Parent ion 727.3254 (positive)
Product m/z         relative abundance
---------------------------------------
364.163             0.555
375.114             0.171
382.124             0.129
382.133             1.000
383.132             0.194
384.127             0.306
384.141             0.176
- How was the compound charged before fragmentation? [2M+H]+
- Neutral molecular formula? C21H21N3O3
- What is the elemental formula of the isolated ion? C42H43N6O6+
- MS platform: Bruker timsTOF Pro 2
- Collision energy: 20 eV
- Collision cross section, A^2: 259.6
